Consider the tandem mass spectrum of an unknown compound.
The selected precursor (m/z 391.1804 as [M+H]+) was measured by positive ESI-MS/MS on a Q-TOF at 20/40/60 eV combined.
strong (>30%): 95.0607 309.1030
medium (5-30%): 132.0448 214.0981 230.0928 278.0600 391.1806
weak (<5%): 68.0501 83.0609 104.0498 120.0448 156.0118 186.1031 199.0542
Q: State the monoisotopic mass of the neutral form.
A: 390.1726
Q: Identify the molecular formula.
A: C19H26N4O3S
Q: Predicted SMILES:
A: Cc1cnn(CC(=O)Nc2ccc(S(=O)(=O)N(C)C3CCCCC3)cc2)c1
